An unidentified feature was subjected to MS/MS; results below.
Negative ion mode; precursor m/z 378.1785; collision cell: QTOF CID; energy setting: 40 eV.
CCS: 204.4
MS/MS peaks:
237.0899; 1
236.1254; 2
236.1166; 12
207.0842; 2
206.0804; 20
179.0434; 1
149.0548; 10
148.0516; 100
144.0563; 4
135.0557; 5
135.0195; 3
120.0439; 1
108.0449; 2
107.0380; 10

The [M-H]- assignment implies a neutral mass of 378.1785 + 1.0073 = 379.1858 Da.
Formula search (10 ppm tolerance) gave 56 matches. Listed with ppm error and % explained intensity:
C17H25N5O5 +0.5 ppm, 100%
C20H24F3N3O -3.6 ppm, 100%
C15H22FN9O2 -6.0 ppm, 99%
Tie-break: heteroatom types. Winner C17H25N5O5 (+0.5 ppm, RDBE 8); runner-up C20H24F3N3O needs more element kinds.
Subformula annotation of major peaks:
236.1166 C10H14N5O2-, loss of C7H10O3
148.0516 C7H6N3O-, loss of C10H18N2O4
144.0563 C8H6N3-, loss of C9H18N2O5
135.0557 C7H7N2O-, loss of C10H17N3O4
135.0195 C6H3N2O2-, loss of C11H21N3O3
Fragmentation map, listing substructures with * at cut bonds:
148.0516 *N1CCc2nn(*)c(=O)cc2C1
The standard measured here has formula C17H25N5O5 and structure CCNC(=O)NC(=O)Cn1nc2c(cc1=O)CN(C(=O)OC(C)(C)C)CC2.
